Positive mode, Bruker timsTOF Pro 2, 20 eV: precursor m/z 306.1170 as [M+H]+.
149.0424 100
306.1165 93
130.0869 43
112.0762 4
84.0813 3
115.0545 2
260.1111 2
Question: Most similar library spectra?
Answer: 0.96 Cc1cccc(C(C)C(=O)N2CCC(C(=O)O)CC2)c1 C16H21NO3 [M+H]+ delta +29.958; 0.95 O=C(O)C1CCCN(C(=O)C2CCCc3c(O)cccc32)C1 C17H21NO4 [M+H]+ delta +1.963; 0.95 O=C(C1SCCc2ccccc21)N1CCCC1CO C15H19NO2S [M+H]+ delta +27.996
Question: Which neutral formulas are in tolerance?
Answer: C16H19NO3S (+3.8 ppm), C14H21F2NS2 (+4.5 ppm), C8H15F4N5O3 (-4.5 ppm), C13H17F2NO5 (+7.4 ppm); 37 CHNOPSFCl formulas within 10 ppm
Question: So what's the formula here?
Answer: C16H19NO3S
Question: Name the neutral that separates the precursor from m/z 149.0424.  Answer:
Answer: C7H11NO3
Question: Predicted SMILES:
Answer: CC1(C(=O)O)CCN(C(=O)C2SCCc3ccccc32)C1
Question: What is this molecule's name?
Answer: 1-(3,4-dihydro-1H-2-benzothiopyran-1-carbonyl)-3-methylpyrrolidine-3-carboxylic acid
